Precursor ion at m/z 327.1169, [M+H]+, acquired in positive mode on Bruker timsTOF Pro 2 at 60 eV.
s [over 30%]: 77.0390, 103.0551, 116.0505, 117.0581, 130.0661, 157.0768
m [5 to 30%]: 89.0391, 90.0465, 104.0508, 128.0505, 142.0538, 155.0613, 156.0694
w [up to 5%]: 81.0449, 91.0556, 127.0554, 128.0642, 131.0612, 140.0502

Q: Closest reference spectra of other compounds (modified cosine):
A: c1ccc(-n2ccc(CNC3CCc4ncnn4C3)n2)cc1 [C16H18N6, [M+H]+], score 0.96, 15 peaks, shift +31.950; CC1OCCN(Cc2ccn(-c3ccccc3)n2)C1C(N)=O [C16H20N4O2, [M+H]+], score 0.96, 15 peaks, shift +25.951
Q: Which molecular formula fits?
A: C18H18N2O2S
Q: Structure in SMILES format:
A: O=S(=O)(CCc1ccccc1)Cc1ccn(-c2ccccc2)n1
